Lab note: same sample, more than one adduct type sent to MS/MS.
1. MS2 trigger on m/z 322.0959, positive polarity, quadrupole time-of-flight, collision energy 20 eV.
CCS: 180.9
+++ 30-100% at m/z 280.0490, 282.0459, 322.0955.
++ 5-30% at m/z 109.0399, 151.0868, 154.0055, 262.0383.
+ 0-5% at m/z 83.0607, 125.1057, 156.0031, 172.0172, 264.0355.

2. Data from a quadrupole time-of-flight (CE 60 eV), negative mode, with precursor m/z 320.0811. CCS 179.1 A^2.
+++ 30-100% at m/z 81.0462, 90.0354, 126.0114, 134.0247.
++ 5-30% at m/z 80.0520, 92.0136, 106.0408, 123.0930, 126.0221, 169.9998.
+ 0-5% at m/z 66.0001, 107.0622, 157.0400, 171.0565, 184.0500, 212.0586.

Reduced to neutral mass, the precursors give 321.0886 from 322.0959 as [M+H]+; 321.0884 from 320.0811 as [M-H]-.
FORMULA	C15H16ClN3O3
FRAGMENTS	from the [M-H]- precursor, 134.0247 C7H4NO2-, 126.0114 C6H5ClN-, 92.0136 C5H2NO-, 90.0354 C6H4N-, 81.0462 C4H5N2-
NAME	2-chloro-4-[5-methyl-1-(propan-2-yl)-1H-pyrazole-4-amido]benzoic acid
SMILES	Cc1c(C(=O)Nc2ccc(C(=O)O)c(Cl)c2)cnn1C(C)C
